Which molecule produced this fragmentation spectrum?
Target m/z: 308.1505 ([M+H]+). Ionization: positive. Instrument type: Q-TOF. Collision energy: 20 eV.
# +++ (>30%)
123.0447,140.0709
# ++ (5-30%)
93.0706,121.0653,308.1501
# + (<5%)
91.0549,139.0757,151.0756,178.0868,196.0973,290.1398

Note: [M+H]+ assumed; M = 308.1505 - 1.0073 = 307.1432 Da.
How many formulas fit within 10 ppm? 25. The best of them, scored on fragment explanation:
C9H21N7O3S +1.8 ppm, 100%
C16H21NO5 +4.1 ppm, 100%
C9H18FN7O4 +9.1 ppm, 98%
Tie-break: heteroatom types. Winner C16H21NO5 (+4.1 ppm, RDBE 7); runner-up C9H21N7O3S needs more element kinds.
MS2 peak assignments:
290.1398 C16H20NO4+, loss of water (H2O)
178.0868 C10H12NO2+, loss of C6H10O3
151.0756 C9H11O2+, loss of C7H11NO3
140.0709 C7H10NO2+, loss of C9H12O3
123.0447 C7H7O2+, loss of C9H15NO3
121.0653 C8H9O+, loss of C8H13NO4
93.0706 C7H9+, loss of C9H13NO5
Fragmentation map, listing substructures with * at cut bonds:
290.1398 *C(=O)C1CC2(CC(NC(=O)c3c(C)coc3C)CCO2)C1
151.0756 *C(=O)C1CC2(CC(*)CCO2)C1
140.0709 *NC(=O)c1c(C)coc1C
123.0447 *C(=O)c1c(C)coc1C
The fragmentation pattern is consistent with Cc1coc(C)c1C(=O)NC1CCOC2(C1)CC(C(=O)O)C2, formula C16H21NO5.
